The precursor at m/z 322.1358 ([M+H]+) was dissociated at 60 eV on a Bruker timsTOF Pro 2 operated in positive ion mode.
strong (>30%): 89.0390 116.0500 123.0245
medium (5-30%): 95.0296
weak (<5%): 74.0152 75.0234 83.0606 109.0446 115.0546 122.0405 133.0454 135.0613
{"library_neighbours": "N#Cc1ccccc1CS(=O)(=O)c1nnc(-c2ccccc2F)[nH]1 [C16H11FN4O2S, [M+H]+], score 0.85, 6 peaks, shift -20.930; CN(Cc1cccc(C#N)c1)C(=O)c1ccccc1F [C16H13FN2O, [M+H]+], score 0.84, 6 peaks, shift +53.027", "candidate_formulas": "C7H19F3N7O2P (-1.5 ppm), C11H18ClF2N7 (+1.5 ppm), C19H16FN3O (+2.4 ppm), C22H15N3 (+6.0 ppm), C12H13F2N9 (+7.2 ppm); 44 CHNOPSFCl formulas within 10 ppm", "formula": "C19H16FN3O", "precursor_ion": "C19H17FN3O+", "fragments": "116.0500 C8H6N+, 95.0296 C6H4F+, 89.0390 C7H5+", "smiles": "N#Cc1ccc(CNCCc2coc(-c3ccc(F)cc3)n2)cc1"}
